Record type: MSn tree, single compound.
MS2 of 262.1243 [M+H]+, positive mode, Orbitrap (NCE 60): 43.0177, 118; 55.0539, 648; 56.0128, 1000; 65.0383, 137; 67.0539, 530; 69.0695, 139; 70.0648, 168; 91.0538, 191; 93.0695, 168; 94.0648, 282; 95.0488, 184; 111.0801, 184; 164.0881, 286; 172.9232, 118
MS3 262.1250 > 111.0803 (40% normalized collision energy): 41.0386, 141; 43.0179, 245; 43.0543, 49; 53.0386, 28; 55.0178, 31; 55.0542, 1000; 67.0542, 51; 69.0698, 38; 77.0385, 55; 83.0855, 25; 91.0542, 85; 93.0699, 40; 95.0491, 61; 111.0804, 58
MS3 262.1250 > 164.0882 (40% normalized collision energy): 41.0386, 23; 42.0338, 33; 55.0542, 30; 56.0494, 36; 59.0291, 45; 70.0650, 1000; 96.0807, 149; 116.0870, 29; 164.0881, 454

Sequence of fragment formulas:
C12H18F2NO3+ -(C5H7F2NO2)-> C7H11O+
C12H18F2NO3+ -(C5H6O2)-> C7H12F2NO+
Question: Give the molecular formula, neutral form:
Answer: C12H17F2NO3
Question: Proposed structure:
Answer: C(=O)(N1CC(OC(F)F)C1)C12CC1COC2(C)C
